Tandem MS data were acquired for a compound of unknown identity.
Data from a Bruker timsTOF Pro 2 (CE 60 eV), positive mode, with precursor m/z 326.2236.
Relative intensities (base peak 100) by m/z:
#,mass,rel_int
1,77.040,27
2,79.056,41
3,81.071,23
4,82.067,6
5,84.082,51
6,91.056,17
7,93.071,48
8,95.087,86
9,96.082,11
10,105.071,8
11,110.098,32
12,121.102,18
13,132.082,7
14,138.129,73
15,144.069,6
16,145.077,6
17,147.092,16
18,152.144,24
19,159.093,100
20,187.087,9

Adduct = [M+H]+
Neutral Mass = 325.2154
Fragments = 159.093 C10H11N2+, 138.129 C9H16N+, 95.087 C7H11+
Formula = C20H27N3O
Rdbe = 9
Name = 1-(decahydroquinolin-1-yl)-2-(5,6-dimethyl-1H-1,3-benzodiazol-1-yl)ethan-1-one
Smiles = Cc1cc2ncn(CC(=O)N3CCCC4CCCCC43)c2cc1C
